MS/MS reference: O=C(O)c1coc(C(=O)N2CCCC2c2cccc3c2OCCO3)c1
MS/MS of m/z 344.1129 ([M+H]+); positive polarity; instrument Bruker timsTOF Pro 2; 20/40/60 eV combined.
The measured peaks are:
(344.115 45),(326.103 11),(262.122 9),(257.046 30),(208.061 41),(189.092 100),(174.069 14),(163.059 8),
(150.018 10),(149.061 14),(139.003 24),(123.007 8),(112.077 12)
Collision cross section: 171.0
